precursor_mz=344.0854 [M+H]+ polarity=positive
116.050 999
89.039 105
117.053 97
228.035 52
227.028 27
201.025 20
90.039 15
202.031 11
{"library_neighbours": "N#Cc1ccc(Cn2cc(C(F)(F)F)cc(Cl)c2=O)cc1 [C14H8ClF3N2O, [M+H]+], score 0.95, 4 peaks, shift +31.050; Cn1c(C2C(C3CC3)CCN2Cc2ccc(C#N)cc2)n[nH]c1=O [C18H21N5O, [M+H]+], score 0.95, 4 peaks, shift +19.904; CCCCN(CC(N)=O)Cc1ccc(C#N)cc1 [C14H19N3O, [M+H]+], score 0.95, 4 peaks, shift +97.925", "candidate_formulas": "C20H13N3OS (+0.6 ppm), C12H9N9O4 (+1.1 ppm), C12H20ClFNO5P (+8.6 ppm); 92 CHNOPSFCl formulas within 10 ppm", "formula": "C20H13N3OS", "groups": "nitrile, benzene ring, thiophene, pyrimidine", "smiles": "N#Cc1ccc(Cn2cnc3scc(-c4ccccc4)c3c2=O)cc1", "name": "4-({4-oxo-5-phenyl-3H,4H-thieno[2,3-d]pyrimidin-3-yl}methyl)benzonitrile", "instrument": "Bruker timsTOF Pro 2", "collision_energy": "40 eV", "ccs": "182.5"}
